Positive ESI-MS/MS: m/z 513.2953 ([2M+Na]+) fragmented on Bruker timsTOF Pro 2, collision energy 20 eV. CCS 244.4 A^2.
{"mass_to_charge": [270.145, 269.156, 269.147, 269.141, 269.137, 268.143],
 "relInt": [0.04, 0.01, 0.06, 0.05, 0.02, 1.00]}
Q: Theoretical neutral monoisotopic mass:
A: 245.1528
Q: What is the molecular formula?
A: C14H19N3O
Q: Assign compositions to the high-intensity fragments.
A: 268.143 C14H19N3NaO+
